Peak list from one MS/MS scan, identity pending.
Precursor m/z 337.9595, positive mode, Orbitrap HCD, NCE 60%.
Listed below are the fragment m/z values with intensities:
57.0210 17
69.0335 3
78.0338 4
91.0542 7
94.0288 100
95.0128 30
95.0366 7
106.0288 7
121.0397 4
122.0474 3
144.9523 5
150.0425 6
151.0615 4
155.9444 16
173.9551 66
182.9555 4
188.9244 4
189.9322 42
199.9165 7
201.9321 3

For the [M+H]+ case the neutral comes to 337.9595 - 1.0073 = 336.9522 Da.
Allowing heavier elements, C12H8BrN3O2S fits at +0.5 ppm (RDBE 10).
The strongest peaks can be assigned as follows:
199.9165 C6H3BrNS+, loss of C6H6N2O2
189.9322 C5H5BrNS+, loss of C7H4N2O2
188.9244 C5H4BrNS+, loss of C7H5N2O2
155.9444 C5H3BrN+, loss of C7H6N2O2S
150.0425 C7H6N2O2+, loss of C5H3BrNS
121.0397 C6H5N2O+, loss of C6H4BrNOS
78.0338 C5H4N+, loss of C7H5BrN2O2S
Here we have 5-bromo-2-({[5-(furan-2-yl)-1,2,4-oxadiazol-3-yl]methyl}sulfanyl)pyridine, C12H8BrN3O2S, whose SMILES is Brc1ccc(SCc2noc(-c3ccco3)n2)nc1.
